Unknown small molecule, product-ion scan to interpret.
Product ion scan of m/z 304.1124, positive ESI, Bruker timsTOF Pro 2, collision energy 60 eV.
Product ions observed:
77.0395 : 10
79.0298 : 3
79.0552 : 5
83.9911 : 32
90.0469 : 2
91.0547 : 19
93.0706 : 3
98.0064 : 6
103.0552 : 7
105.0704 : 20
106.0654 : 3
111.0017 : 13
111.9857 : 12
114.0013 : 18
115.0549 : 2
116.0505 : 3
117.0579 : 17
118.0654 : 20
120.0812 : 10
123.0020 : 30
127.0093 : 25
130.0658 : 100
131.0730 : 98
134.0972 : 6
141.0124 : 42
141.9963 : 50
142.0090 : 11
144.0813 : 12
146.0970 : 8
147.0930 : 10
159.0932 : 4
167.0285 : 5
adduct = [M+H]+
formula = C15H17N3O2S
smiles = CN1CCN(C(=O)c2csc(CO)n2)Cc2ccccc21
